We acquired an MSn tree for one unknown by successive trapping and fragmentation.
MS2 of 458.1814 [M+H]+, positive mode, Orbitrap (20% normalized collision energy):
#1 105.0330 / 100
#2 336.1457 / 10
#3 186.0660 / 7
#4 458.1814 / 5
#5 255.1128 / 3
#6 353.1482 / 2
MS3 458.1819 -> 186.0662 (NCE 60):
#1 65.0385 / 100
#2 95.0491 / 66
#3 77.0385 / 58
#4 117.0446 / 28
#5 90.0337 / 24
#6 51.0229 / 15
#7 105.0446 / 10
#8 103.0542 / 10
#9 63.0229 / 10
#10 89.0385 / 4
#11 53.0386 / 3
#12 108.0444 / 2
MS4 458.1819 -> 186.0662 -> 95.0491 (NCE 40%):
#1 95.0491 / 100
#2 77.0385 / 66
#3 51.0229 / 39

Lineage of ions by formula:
C25H24N5O4+ -(C15H16N2O3)-> C10H8N3O+
So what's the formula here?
C25H23N5O4
What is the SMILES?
COc1cc(NC(=O)c2nn(-c3ccccc3)nc2C)c(OC)cc1NC(=O)c1ccccc1
